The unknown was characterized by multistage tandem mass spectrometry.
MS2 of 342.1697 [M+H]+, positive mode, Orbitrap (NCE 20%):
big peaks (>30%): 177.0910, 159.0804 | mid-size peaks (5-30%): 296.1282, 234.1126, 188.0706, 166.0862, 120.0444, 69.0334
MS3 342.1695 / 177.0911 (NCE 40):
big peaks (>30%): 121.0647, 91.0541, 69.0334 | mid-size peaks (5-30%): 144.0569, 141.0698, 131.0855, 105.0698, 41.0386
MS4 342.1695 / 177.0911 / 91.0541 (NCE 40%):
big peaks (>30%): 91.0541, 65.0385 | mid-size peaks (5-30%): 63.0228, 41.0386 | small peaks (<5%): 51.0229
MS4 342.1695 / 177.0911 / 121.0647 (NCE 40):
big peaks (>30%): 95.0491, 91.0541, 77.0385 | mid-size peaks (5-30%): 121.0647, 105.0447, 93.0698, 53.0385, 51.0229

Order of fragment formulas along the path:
C20H24NO4+, minus C9H11NO2 gives C11H13O2+, minus C4H6O2 gives C7H7+
C20H24NO4+, minus C9H11NO2 gives C11H13O2+, minus C3H4O gives C8H9O+
1. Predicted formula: C20H23NO4
2. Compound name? ethyl 2-{[4-(2-methylphenoxy)butanoyl]amino}benzoate
3. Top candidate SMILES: c1(NC(=O)CCCOc2ccccc2C)ccccc1C(=O)OCC
